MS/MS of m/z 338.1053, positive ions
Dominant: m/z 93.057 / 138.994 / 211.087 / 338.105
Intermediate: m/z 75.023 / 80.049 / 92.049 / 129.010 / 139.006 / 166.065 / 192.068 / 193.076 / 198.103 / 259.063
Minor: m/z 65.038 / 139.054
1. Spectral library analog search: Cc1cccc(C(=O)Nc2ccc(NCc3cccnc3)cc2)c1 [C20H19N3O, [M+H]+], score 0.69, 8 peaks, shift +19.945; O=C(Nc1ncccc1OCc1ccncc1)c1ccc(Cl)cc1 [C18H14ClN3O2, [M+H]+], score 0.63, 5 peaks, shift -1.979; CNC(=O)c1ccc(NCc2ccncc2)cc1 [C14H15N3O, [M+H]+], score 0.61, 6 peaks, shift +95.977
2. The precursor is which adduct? [M+H]+
3. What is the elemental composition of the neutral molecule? C19H16ClN3O
4. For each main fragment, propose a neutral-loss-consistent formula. 211.087 C13H11N2O+; 138.994 C7H4ClO+; 93.057 C6H7N+
5. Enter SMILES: O=C(Nc1cccc(NCc2ccncc2)c1)c1ccccc1Cl
6. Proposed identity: 2-chloro-N-{3-[(4-pyridinylmethyl)amino]phenyl}benzamide
7. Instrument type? Orbitrap ID-X, MSn scans merged into one pseudo-MS2
8. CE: merged NCE 20/40/45/60
